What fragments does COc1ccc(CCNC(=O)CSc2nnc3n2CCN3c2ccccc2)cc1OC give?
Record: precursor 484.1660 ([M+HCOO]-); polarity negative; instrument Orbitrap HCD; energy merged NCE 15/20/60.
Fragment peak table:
<mz>44.9976 216.0472 438.1605 117.0456 57.9752 274.0767 217.0557 185.0831 215.0401</mz>
<int>100 62 51 24 19 4 4 3 3</int>
<ann>"" "C10H8N4S-" "C22H24N5O3S-" "" "CNS-" "C12H12N5OS-" "C10H9N4S-" "C10H9N4-" "C10H7N4S-"</ann>
